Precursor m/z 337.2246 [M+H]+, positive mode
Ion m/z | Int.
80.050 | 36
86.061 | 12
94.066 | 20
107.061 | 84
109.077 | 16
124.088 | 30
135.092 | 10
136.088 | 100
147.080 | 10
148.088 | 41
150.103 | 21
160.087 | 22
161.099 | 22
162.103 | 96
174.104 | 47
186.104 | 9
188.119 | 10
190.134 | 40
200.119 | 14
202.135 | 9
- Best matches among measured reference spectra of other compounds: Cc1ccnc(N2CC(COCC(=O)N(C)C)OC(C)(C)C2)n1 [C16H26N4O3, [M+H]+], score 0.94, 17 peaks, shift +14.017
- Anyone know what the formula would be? C17H28N4O3
- Identify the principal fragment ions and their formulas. 190.134 C11H16N3+, 174.104 C10H12N3+, 162.103 C9H12N3+, 148.088 C8H10N3+, 136.088 C7H10N3+, 124.088 C6H10N3+, 107.061 C6H7N2+, 80.050 C5H6N+
- What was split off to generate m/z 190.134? C6H13NO3
- Anyone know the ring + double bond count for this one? 6
- Groups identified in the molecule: amide, morpholine, pyrimidine
- Predicted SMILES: Cc1cnc(N2CC(COCC(=O)N(C)C)OC(C)(C)C2)nc1C
- Name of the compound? 2-{[4-(4,5-dimethylpyrimidin-2-yl)-6,6-dimethylmorpholin-2-yl]methoxy}-N,N-dimethylacetamide
- Instrument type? Bruker timsTOF Pro 2
- Collision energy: 60 eV
- CCS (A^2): 180.0
